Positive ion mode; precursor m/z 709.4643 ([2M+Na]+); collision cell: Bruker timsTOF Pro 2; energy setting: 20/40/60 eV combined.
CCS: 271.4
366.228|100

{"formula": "C19H29N5O"}
